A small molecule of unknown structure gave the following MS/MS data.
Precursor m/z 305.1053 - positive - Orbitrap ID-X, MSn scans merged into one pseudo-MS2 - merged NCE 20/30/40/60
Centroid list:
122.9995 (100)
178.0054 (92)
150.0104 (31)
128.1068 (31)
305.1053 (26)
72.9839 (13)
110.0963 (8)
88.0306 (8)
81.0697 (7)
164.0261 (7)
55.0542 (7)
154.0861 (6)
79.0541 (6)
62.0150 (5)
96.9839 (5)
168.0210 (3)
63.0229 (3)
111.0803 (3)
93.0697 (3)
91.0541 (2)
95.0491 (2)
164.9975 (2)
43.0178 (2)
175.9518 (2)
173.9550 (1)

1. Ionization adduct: [M+H]+
2. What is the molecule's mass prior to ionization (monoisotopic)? 304.0979
3. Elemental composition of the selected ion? C16H18ClN2O2+
4. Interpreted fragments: 178.0054 C9H5ClNO+; 150.0104 C8H5ClN+; 128.1068 C7H14NO+
5. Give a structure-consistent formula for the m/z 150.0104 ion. C8H5ClN+
6. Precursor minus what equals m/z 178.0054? C7H13NO
7. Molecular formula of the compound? C16H17ClN2O2
8. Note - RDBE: 9
9. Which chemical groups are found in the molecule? amide; benzene ring; indole; aryl chloride
10. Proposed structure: O=C(c1cc2ccc(Cl)cc2[nH]1)N1CC(C2CCOC2)C1
